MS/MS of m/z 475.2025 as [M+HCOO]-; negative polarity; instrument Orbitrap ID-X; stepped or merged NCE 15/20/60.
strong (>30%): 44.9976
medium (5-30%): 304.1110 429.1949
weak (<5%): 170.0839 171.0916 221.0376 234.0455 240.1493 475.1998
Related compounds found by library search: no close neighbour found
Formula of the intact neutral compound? C22H30N4O3S
Which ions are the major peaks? 429.1949 C22H29N4O3S-; 304.1110 C15H18N3O2S-
Functional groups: sulfonamide, urea, benzene ring
Candidate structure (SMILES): C1CCC(NC(=O)N2CCCN(C3=NS(=O)(=O)C(c4ccccc4)=C3C)CC2)CC1
Compound: N-CYCLOHEXYL-4-(4-METHYL-1,1-DIOXIDO-5-PHENYL-3-ISOTHIAZOLYL)-1,4-DIAZEPANE-1-CARBOXAMIDE
